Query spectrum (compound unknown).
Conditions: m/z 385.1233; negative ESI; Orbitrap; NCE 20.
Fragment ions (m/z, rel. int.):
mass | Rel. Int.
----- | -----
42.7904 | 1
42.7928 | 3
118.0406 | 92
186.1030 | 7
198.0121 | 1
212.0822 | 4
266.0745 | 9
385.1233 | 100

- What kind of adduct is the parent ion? [M-H]-
- Formula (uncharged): C20H20ClFN4O
- Functional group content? amide; nitrile; benzene ring; pyridine; piperidine; aryl fluoride; aryl chloride
- SMILES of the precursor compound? CC(NC(=O)C1CCN(c2ccc(C#N)cn2)CC1)c1ccc(Cl)c(F)c1
